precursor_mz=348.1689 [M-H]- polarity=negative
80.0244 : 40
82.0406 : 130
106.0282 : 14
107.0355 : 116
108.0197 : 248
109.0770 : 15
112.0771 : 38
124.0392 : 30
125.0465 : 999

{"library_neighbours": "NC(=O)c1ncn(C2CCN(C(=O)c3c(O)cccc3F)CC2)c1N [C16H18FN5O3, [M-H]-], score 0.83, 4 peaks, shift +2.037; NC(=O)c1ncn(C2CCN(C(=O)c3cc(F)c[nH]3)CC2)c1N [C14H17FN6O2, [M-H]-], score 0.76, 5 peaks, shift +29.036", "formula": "C16H23N5O4", "smiles": "CC1(C)CC1(C(=O)O)C(=O)N1CCC(n2cnc(C(N)=O)c2N)CC1", "instrument": "Bruker timsTOF Pro 2", "collision_energy": "60 eV", "ccs": "193.5"}
